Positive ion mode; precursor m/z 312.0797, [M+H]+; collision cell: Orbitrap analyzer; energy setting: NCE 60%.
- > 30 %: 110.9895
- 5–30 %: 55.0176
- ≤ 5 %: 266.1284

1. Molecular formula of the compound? C16H13N3O2S
2. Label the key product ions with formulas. 110.9895 C5H3OS+; 55.0176 C3H3O+
3. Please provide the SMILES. O=C(c1cccs1)N1CC(c2nc(-c3ccccc3)no2)C1
